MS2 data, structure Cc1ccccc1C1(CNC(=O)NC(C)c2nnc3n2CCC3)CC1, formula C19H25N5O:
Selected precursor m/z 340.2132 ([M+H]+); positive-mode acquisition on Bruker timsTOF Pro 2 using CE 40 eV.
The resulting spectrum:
mz,intensity,formula
108.0560,33,C5H6N3+
110.0718,900,C5H8N3+
117.0706,29,C9H9+
136.0874,999,C7H10N3+
153.1141,119,C7H13N4+
179.0934,717,C8H11N4O+
Ion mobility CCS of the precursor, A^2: 178.0
